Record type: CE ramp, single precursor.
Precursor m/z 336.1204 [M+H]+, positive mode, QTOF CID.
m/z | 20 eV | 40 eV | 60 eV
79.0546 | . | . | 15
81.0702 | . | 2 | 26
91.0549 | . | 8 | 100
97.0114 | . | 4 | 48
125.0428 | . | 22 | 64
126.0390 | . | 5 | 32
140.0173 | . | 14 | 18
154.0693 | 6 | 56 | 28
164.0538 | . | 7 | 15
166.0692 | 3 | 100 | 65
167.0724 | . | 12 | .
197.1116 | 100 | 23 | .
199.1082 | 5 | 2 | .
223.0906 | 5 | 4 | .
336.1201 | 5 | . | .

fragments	197.1116 C10H17N2S+, 166.0692 C9H12NS+, 164.0538 C9H10NS+, 154.0693 C8H12NS+, 140.0173 C6H6NOS+, 125.0428 C7H9S+, 97.0114 C5H5S+, 81.0702 C6H9+
formula	C16H21N3OS2
smiles	Cc1nc2c(s1)CCCC2CN(C)C(=O)Nc1cscc1C
